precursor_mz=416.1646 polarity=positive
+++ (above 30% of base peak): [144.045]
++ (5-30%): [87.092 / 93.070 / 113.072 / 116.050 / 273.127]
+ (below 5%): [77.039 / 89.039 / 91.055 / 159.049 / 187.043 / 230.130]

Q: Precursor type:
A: [M+H]+
Q: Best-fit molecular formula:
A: C21H25N3O4S
Q: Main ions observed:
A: 230.130 C13H16N3O+; 159.049 C7H11O2S+; 144.045 C9H6NO+; 116.050 C8H6N+; 113.072 C5H9N2O+; 93.070 C7H9+; 91.055 C7H7+; 87.092 C4H11N2+
Q: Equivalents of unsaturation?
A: 11
Q: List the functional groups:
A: amide; sulfone; benzene ring; indole; piperazine
Q: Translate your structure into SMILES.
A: O=C(c1cc2ccccc2[nH]1)N1CCN(C(=O)C2CC23CCS(=O)(=O)CC3)CC1
Q: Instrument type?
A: Bruker timsTOF Pro 2
Q: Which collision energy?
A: 40 eV
Q: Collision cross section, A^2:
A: 188.8
